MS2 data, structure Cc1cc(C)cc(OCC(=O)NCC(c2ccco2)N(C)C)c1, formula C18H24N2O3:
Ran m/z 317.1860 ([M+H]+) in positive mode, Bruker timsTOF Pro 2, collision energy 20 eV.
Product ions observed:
STRONG (30-100%)	272.129 [C16H18NO3+]
MEDIUM (5-30%)	110.061 [C6H8NO+] 122.061 [C7H8NO+] 135.081 [C9H11O+]
WEAK (0-5%)	254.119 [C16H16NO2+] 317.186 [C18H25N2O3+]
Collision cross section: 182.8
